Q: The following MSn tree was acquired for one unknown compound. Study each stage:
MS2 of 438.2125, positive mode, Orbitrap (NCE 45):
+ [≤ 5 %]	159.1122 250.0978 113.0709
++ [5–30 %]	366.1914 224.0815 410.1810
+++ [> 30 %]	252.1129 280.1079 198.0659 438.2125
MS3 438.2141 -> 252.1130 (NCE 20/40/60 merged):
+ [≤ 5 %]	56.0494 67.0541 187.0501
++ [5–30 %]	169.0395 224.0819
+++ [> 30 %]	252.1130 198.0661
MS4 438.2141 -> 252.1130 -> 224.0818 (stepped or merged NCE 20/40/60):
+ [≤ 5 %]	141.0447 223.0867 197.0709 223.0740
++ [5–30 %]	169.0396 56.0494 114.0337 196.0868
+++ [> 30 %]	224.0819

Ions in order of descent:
C23H28N5O4+ -(C8H14N2O3)-> C15H14N3O+ -(C2H4)-> C13H10N3O+
{"adduct": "[M+H]+", "formula": "C23H27N5O4", "smiles": "C1CN(c2ncnc3c2oc2ccccc23)CCC1C(=O)N1CCN(C(=O)OCC)CC1"}
